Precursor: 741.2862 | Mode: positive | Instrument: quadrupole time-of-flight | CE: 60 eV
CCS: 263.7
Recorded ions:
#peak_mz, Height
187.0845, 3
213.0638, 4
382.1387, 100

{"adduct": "[2M+Na]+", "formula": "C18H21N3O5", "fragments": "213.0638 C10H10N2NaO2+; 187.0845 C9H12N2NaO+", "smiles": "COC(=O)c1cc(CNC(=O)NCCNC(=O)c2ccccc2)oc1C", "name": "methyl 2-methyl-5-[({[2-(phenylformamido)ethyl]carbamoyl}amino)methyl]furan-3-carboxylate"}
